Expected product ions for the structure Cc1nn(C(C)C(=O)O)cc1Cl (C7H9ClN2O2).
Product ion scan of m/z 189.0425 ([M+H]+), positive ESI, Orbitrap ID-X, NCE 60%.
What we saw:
m/z 143.037=100, 117.021=54, 108.068=24, 107.060=28, 102.010=25, 90.010=15, 81.057=17, 80.049=43, 75.995=27, 74.999=31, 73.979=16, 68.049=12, 67.041=94, 54.034=23, 48.984=13, 42.034=19
